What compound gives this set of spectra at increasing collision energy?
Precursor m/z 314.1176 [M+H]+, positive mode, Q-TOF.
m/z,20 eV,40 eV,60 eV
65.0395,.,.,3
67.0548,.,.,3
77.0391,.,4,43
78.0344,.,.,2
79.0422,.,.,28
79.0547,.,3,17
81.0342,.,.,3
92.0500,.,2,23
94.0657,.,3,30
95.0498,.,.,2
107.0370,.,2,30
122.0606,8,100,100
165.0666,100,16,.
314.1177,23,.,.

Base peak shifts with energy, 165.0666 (C8H9N2O2+) first, then 122.0606 (C7H8NO+) at the top of the ramp.
Question: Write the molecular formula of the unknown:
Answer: C13H19N3O4S
Question: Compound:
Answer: N-[(6-methoxypyridin-2-yl)methyl]-1,1-dioxo-1lambda6,4-thiazepane-4-carboxamide
Question: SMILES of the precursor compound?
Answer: COc1cccc(CNC(=O)N2CCCS(=O)(=O)CC2)n1
